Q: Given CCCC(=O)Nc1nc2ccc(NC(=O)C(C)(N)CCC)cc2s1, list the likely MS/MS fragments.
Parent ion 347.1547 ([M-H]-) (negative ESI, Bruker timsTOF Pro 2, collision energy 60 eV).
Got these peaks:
STRONG (above 30% of base peak): 135.0017; 136.0120; 162.0140; 163.0215; 164.0042
MEDIUM (5-30%): 165.0137; 174.0117; 190.0064; 190.0440; 191.0111; 233.0627
WEAK (below 5%): 190.0505; 190.9917; 260.0803; 260.0854
CCS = 279.9
